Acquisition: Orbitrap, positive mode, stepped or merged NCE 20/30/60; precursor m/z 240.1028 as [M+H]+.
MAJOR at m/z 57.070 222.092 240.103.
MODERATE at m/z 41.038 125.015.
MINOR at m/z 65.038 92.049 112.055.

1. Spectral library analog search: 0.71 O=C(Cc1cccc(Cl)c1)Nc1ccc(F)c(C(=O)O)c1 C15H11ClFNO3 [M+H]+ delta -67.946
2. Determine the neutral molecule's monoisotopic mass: 239.0958
3. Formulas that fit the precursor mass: C10H16F3NS (-0.1 ppm), C8H13N7S (+0.9 ppm), C12H14FNO3 (-1.0 ppm), C7H15ClFN5O (+2.5 ppm), C6H15FN5O2P (+3.3 ppm); 7 CHNOPSFCl formulas within 5 ppm
4. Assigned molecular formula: C12H14FNO3
5. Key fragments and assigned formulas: 222.092 C12H13FNO2+; 92.049 C6H6N+; 57.070 C4H9+; 41.038 C3H5+
6. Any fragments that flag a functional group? 57.070 = butyl cation
7. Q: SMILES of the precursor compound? CC(C)(C)C(=O)Nc1ccc(F)c(C(=O)O)c1
